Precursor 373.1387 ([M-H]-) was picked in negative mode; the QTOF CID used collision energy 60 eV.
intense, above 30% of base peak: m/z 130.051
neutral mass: 374.1453
candidate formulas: C12H27N2O9P (+1.5 ppm), C17H21F3N2O4 (+1.7 ppm), C15H26N4O3S2 (+3.6 ppm), C11H24ClFN6O5 (-5.6 ppm), C25H23ClO (+6.0 ppm); 102 CHNOPSFCl formulas within 10 ppm
formula: C17H21F3N2O4
groups: carboxylic acid; urea; benzene ring; morpholine; trifluoromethyl
smiles: CC(C)C(NC(=O)N1CCOC(C(=O)O)C1)c1ccc(C(F)(F)F)cc1
